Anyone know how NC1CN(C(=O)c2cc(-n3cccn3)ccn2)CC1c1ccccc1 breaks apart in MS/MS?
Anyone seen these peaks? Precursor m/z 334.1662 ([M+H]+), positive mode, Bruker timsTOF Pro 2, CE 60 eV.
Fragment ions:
[144.056, 100];
[128.062, 38];
[76.019, 35];
[91.055, 16];
[117.045, 13];
[127.055, 13];
[69.045, 12];
[115.055, 12];
[117.070, 8];
[130.067, 7];
[90.034, 6];
[158.072, 6];
[103.054, 6];
[212.094, 4];
[77.039, 4];
[185.083, 3];
[75.011, 3];
[117.058, 2]
